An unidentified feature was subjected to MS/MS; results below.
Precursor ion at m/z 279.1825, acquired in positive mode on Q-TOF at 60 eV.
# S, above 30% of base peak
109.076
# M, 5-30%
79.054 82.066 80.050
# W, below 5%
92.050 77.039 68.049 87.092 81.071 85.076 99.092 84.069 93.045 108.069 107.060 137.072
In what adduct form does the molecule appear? [M+H]+. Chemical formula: C14H22N4O2. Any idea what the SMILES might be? CCC(=O)N1CCN(C(=O)Cn2nc(C)cc2C)CC1. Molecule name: 1-{4-[2-(3,5-dimethyl-1H-pyrazol-1-yl)acetyl]piperazin-1-yl}propan-1-one.
